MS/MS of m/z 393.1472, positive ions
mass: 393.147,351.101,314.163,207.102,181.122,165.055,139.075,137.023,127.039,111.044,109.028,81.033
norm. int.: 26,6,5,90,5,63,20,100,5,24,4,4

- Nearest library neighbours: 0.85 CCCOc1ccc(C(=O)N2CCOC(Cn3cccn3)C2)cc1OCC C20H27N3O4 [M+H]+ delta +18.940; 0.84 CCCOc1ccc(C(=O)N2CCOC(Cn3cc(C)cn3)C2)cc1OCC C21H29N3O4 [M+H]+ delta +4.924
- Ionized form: [M+H]+
- Molecular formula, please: C19H24N2O5S
- Fragment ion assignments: 351.101 C16H19N2O5S+; 314.163 C18H22N2O3+; 207.102 C12H15O3+; 181.122 C11H17O2+; 165.055 C9H9O3+; 139.075 C8H11O2+
- Structure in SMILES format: CCCOc1ccc(C(=O)Nc2cccc(NS(C)(=O)=O)c2)cc1OCC
- Instrument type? Orbitrap ID-X
- Energy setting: merged NCE 20/30/60
